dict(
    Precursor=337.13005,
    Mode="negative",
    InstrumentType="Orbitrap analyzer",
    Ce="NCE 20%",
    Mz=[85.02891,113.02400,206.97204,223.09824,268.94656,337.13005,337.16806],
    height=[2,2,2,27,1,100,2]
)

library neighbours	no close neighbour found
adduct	[M-H]-
neutral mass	338.1379
candidate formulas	C14H22F3N2O2P (+0.7 ppm), C13H19ClN8O (+0.9 ppm), C18H18N4O3 (-1.7 ppm), C11H18N10OS (-3.7 ppm), C13H21F3N4OS (-4.4 ppm); 29 CHNOPSFCl formulas within 5 ppm
formula	C18H18N4O3
fragments	223.09824 C13H11N4-
smiles	Cc1nn(-c2ccccc2)c2ncc(NC(=O)C3(O)CCOC3)cc12
